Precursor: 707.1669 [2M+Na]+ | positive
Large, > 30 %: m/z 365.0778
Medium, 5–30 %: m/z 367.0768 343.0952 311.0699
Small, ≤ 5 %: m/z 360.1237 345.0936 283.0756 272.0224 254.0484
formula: C14H18N2O6S
precursor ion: C28H36N4NaO12S2+
fragments: 365.0778 C14H18N2NaO6S+
rdbe: 7
instrument: Bruker timsTOF Pro 2
collision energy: 20/40/60 eV combined
ccs: 251.9
